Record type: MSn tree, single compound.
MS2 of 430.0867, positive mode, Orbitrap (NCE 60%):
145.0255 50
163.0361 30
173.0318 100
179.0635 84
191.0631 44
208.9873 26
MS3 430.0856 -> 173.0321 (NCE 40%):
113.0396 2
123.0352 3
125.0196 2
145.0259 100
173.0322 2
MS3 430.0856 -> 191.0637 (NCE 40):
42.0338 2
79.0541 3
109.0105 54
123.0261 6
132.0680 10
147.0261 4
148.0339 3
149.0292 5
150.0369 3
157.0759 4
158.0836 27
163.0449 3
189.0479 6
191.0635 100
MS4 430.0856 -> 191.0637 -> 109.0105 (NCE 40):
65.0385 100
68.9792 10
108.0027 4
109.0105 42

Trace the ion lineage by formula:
C18H19F3N3O2S2+ -(C8H8F3NO2S)-> C10H11N2S+
Adduct: [M+H]+
Formula: C18H18F3N3O2S2
Smiles: Cc1nn(CCNS(=O)(=O)c2cccc(C(F)(F)F)c2)c(C)c1-c1ccsc1
